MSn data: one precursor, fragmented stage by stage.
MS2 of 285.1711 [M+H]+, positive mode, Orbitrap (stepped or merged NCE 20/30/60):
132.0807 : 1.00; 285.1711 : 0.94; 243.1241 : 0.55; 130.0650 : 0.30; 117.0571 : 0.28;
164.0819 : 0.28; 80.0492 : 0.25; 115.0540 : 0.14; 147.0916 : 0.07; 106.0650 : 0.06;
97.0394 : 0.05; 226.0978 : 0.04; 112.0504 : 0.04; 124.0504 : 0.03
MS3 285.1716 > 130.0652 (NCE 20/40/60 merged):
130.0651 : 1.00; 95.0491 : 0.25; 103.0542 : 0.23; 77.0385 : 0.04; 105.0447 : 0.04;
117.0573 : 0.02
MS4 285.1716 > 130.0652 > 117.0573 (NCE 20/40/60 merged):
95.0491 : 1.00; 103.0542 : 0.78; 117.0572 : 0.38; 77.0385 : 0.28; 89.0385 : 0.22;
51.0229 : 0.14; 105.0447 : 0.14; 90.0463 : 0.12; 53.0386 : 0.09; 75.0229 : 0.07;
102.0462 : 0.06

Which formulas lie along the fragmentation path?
C16H21N4O+ -(C7H13N3O)-> C9H8N+ -(CH)-> C8H7N+
Neutral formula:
C16H20N4O
SMILES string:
CC(C)Oc1nccnc1N1CCCC1c1cccnc1
